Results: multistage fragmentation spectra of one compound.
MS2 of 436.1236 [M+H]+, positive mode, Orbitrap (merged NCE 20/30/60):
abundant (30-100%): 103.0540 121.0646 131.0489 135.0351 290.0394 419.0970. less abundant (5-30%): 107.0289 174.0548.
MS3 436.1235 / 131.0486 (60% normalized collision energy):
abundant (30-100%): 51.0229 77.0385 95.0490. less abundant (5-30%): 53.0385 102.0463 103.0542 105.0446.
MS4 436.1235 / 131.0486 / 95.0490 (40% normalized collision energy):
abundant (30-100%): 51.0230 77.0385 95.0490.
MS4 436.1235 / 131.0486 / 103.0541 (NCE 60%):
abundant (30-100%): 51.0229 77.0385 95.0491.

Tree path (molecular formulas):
C22H19FN5O2S+, minus C13H12FN5OS gives C9H7O+, minus C3 gives C6H7O+
C22H19FN5O2S+, minus C13H12FN5OS gives C9H7O+, minus CO gives C8H7+
Top-ranked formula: C22H18FN5O2S. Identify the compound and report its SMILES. NC(=O)c1cccc(CCNC(=O)c2nc(-c3cccs3)n(-c3cccc(F)c3)n2)c1.
